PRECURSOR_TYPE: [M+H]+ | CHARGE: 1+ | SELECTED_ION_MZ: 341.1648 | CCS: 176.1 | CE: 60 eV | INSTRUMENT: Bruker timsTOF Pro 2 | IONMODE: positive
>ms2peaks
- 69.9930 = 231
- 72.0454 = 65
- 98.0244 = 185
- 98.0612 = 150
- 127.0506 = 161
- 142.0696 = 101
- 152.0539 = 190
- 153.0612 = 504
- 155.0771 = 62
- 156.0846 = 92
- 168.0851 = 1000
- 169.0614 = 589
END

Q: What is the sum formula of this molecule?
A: C15H24N4O3S
Q: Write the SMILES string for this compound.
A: CC(C)(C)c1csc(C2CN(CCC(=O)NC(N)=O)CCO2)n1
